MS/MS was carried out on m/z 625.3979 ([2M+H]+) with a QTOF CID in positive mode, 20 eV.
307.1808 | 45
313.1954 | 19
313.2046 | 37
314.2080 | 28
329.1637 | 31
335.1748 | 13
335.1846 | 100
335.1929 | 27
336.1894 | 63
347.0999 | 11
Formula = C18H24N4O
Fragments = 313.2046 C18H25N4O+
